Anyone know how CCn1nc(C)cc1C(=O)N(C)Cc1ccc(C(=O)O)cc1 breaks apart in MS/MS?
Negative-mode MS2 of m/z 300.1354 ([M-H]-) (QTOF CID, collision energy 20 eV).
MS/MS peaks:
Abundant (30-100%): m/z 166.098 [C8H12N3O-] 256.146 [C15H18N3O-] 300.136 [C16H18N3O3-]
Less abundant (5-30%): m/z 227.107 241.122
Low abundance (0-5%): m/z 81.046 [C4H5N2-] 109.077 [C6H9N2-]
